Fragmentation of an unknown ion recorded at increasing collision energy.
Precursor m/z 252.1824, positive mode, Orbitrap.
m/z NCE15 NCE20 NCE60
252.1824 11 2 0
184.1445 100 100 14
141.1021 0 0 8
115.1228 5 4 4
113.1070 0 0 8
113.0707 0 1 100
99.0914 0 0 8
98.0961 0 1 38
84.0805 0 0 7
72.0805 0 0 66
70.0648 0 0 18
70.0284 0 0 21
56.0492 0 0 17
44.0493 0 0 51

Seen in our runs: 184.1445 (C9H18N3O+) tops the low-energy scan, 113.0707 (C5H9N2O+) tops the high-energy scan.
Question: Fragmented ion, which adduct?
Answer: [M+H]+
Question: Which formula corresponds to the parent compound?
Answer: C12H21N5O
Question: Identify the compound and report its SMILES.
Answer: C1CN(CC)CCN1C(=O)NCCn1ccnc1
